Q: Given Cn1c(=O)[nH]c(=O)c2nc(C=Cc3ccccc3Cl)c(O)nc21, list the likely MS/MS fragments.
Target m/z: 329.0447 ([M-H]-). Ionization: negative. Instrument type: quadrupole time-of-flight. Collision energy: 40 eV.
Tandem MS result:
above 30% of base peak: 286.038; 293.069 [C15H9N4O3-]; 329.044 [C15H10ClN4O3-]
5-30%: 121.998; 174.012; 177.012; 201.022; 222.066; 243.021; 259.029
below 5%: 108.021; 122.001; 123.007; 165.005; 167.061; 271.015
CCS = 177.1
